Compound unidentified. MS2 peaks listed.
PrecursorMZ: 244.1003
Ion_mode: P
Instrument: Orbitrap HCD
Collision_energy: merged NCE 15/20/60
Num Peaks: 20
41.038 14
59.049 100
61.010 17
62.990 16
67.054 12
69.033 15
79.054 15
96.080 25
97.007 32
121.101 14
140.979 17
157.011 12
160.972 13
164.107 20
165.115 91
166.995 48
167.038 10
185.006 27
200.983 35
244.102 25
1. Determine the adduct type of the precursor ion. [M+H-H2O]+
2. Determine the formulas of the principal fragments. 165.115 C10H15NO+; 164.107 C10H14NO+; 96.080 C6H10N+; 61.010 C2H5S+; 59.049 C3H7O+
3. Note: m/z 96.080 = C6H10N+
4. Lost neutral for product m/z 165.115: CH3O2S
5. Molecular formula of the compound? C11H19NO4S
6. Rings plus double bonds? 3
7. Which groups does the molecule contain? amide; alcohol
8. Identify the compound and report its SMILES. CC(C)(C(=O)N1CC(O)(C2CC2)C1)S(C)(=O)=O
